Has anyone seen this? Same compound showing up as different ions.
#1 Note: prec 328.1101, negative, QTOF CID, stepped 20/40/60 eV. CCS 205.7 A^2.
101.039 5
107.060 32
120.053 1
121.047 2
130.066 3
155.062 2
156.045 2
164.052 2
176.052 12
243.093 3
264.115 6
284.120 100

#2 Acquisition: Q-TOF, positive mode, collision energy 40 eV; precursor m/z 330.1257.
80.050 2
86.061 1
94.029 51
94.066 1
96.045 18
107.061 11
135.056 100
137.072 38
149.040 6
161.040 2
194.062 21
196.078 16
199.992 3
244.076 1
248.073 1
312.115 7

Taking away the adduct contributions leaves 329.1174 from 328.1101 as [M-H]-, 329.1184 from 330.1257 as [M+H]+.
Give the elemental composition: C17H16FN3O3
Interpreted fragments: from the [M-H]- precursor, 284.120 C16H15FN3O-, 264.115 C16H14N3O-, 176.052 C10H7FNO-, 107.060 C6H7N2-, 101.039 C8H5-
Proposed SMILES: Cc1ncc(C(=O)N2CCc3cc(F)c(C(=O)O)cc3C2)c(C)n1
